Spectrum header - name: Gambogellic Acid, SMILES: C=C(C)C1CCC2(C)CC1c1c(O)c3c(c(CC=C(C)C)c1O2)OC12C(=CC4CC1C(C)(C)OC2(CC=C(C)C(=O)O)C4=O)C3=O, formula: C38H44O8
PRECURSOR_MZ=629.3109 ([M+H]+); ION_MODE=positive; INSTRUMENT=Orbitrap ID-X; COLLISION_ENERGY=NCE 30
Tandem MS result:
# above 30% of base peak
527.2423 [C33H35O6+] 487.1751 [C29H27O7+] 545.2531 [C33H37O7+] 299.1280 [C18H19O4+] 573.2483 [C34H37O8+]
# 5-30%
255.1014 [C16H15O3+] 213.0909 [C14H13O2+] 273.1488 [C17H21O3+] 229.1223 [C15H17O2+] 462.2030 [C28H30O6+] 213.0546 [C13H9O3+] 509.2321 [C33H33O5+]
